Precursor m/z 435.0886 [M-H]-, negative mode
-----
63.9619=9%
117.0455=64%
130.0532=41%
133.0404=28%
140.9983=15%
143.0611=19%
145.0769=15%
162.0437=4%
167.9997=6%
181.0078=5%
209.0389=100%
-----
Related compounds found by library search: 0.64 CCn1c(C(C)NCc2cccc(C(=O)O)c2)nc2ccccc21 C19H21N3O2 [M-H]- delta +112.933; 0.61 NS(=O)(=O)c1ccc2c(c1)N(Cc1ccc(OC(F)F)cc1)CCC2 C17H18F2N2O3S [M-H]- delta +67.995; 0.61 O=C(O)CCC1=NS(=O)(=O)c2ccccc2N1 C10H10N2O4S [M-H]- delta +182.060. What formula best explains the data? C19H21ClN4O4S. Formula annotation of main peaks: 209.0389 C9H9N2O2S-, 130.0532 C8H6N2-, 117.0455 C7H5N2-. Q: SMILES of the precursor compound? COc1ccc(Cl)cc1NC(=O)NCCN1c2ccccc2N(C2CC2)S1(=O)=O. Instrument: Orbitrap ID-X. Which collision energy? NCE 60.
